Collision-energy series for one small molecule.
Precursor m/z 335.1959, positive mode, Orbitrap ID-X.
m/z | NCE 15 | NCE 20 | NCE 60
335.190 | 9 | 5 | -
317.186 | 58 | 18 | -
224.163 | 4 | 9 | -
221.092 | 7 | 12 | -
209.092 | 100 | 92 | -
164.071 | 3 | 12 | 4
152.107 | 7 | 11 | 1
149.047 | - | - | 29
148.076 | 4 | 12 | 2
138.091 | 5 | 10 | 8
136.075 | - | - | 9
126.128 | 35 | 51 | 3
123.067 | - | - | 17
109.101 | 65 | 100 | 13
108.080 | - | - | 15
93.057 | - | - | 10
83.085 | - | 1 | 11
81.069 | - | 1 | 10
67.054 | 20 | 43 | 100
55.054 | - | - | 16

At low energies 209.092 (C10H13N2O3+) dominates the spectrum; 67.054 (C5H7+) does so at high energies.
Which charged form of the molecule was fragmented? [M+H]+. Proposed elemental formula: C18H26N2O4. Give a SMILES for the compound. COc1ccc(C)cc1NC(=O)C(=O)NCC(O)C1CCCCC1.
